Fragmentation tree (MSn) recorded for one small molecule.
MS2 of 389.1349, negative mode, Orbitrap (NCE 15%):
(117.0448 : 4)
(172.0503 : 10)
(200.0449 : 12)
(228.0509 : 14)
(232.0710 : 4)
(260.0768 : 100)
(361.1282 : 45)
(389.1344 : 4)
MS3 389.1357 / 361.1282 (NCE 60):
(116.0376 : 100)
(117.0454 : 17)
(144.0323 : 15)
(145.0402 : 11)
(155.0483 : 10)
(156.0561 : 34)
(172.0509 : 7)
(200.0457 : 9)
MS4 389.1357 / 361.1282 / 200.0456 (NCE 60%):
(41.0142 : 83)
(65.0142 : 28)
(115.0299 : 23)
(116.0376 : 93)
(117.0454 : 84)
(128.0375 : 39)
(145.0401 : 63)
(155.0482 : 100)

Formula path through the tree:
C20H17N6O3-, minus N2 gives C20H17N4O3-
{"adduct": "[M-H]-", "formula": "C20H18N6O3", "smiles": "COC(=O)C(Cc1c[nH]c2ccccc12)NC(=O)c1ccc(-n2cnnn2)cc1"}
